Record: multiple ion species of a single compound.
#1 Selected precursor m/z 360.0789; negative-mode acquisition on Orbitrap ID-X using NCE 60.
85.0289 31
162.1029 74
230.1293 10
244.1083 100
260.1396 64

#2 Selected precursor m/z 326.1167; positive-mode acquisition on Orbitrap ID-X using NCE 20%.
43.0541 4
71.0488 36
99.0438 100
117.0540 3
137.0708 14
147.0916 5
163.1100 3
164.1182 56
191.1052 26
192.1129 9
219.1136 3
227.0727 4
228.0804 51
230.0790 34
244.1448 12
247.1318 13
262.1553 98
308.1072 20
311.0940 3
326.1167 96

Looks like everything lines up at 325.1095 from 360.0789 as [M+Cl]-, 325.1094 from 326.1167 as [M+H]+ neutral.
Which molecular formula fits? C14H19N3O4S
Annotate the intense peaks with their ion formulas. from the [M+H]+ precursor, 262.1553 C14H20N3O2+; 228.0804 C9H14N3O2S+; 164.1182 C9H14N3+; 99.0438 C5H7O2+; 71.0488 C4H7O+
Annotation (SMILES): Cc1cc2c(cc1NC(=O)C1CCOC1)N(C)S(=O)(=O)N2C
